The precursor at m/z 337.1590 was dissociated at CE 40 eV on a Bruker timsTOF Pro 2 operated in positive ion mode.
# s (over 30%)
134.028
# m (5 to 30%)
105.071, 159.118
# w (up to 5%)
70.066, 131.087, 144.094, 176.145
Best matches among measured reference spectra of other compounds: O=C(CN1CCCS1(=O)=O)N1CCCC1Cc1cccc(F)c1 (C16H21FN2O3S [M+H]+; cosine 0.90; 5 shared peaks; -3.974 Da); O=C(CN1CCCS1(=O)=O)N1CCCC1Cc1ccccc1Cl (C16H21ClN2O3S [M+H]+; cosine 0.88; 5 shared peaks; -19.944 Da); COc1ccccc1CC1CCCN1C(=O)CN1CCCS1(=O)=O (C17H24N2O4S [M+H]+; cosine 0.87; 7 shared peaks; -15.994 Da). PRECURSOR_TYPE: [M+H]+. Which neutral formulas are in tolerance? C17H22ClFN4 (+0.1 ppm), C14H25FN2O4S (-0.5 ppm), C17H24N2O3S (+2.9 ppm), C11H25N6O2PS (+5.9 ppm), C10H24F3N4O3P (-6.2 ppm); 50 CHNOPSFCl formulas within 10 ppm. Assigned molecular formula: C17H24N2O3S. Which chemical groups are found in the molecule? amide, sulfonamide, benzene ring, piperidine. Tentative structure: S1(=O)(=O)CCCN1CC(=O)N1CCCCC1c1ccc(C)cc1. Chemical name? 2-{2-[2-(4-methylphenyl)piperidin-1-yl]-2-oxoethyl}-1lambda6,2-thiazolidine-1,1-dione.
